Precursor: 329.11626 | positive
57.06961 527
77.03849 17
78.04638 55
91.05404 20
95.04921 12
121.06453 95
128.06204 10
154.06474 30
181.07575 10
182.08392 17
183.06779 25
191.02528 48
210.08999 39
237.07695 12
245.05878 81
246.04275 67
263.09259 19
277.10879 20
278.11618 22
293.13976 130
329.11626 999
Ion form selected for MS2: [M+H]+. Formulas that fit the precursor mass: C17H17ClN4O (-0.3 ppm), C9H19Cl2FN8 (-1.2 ppm), C9H21ClN6O3S (+1.7 ppm), C12H14F2N6O3 (-1.7 ppm); 33 CHNOPSFCl formulas within 5 ppm. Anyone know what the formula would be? C17H17ClN4O. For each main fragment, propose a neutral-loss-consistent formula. 293.13976 C17H17N4O+; 245.05878 C12H10ClN4+; 210.08999 C12H10N4+; 78.04638 C6H6+; 57.06961 C4H9+. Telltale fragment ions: 57.06961 = butyl cation. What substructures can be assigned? amide, benzene ring, aryl chloride. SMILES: CC(C)(C)C(=O)Nc1cc2nn(-c3ccccc3)nc2cc1Cl. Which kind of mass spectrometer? Orbitrap ID-X, MSn scans merged into one pseudo-MS2. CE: NCE 20/40/45/60 merged.
